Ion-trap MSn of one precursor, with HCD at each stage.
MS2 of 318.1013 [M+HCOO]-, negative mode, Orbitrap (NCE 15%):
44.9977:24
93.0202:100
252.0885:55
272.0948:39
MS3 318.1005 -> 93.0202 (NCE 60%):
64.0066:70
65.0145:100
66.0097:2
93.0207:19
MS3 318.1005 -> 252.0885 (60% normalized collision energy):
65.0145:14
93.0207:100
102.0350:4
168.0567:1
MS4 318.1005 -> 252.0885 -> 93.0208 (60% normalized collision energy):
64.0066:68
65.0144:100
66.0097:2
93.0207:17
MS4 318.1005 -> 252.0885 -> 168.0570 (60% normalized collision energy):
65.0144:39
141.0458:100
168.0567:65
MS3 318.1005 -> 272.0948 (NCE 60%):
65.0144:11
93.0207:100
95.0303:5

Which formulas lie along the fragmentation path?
C14H13FN5O3- -(C11H12FNO3)-> C3HN4-
C14H13FN5O3- -(CH3FO2)-> C13H10N5O- -(C10H9NO)-> C3HN4-
C14H13FN5O3- -(CH2O2)-> C13H11FN5O-
{"formula": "C13H12FN5O", "smiles": "CN(Cc1ccccc1F)C(=O)Cn1cnc(C#N)n1"}
